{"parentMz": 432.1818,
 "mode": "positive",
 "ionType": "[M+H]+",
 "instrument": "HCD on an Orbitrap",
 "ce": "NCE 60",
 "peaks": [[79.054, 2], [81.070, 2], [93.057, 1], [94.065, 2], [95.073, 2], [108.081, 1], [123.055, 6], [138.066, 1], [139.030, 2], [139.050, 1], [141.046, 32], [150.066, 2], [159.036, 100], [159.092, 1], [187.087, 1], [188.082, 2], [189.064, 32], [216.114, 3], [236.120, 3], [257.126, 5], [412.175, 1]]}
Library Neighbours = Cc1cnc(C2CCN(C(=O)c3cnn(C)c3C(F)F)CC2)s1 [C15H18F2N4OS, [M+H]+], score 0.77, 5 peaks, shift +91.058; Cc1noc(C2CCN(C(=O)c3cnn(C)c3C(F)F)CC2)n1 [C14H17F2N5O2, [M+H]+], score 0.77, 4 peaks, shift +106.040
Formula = C19H22F5N5O
Fragments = 189.064 C8H8F3N2+, 159.036 C6H5F2N2O+, 141.046 C6H6FN2O+
Smiles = c1c(C(F)(F)F)ccnc1N(C)CC1CCN(C(=O)c2cn(C)nc2C(F)F)CC1
